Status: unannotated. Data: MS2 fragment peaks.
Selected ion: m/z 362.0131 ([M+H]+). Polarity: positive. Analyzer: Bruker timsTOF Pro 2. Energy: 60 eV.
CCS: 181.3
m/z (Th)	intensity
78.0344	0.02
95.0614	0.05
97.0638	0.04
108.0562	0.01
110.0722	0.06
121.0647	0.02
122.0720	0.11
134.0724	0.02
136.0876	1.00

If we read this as [M+H]+, the neutral should be 362.0131 - 1.0073 = 361.0058 Da.
Got 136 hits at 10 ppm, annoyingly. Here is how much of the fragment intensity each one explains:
C9H16NO8PS2 +0.9 ppm, 100%
C13H13Cl2N3O3S +1.0 ppm, 100%
C11H15Cl2F2N3S2 +1.6 ppm, 100%
C13H13Cl2N3O3S and C9H16NO8PS2 tie on the fragments. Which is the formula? C13H13Cl2N3O3S (+1.0 ppm, RDBE 8).
Explained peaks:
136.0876 C7H10N3+, loss of C6H4Cl2O3S
122.0720 C6H8N3+, loss of C7H6Cl2O3S
110.0722 C5H8N3+, loss of C8H6Cl2O3S
The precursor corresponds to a C13H13Cl2N3O3S species with structure O=S1(=O)CCc2nnc(COc3ccc(Cl)cc3Cl)n2CC1.
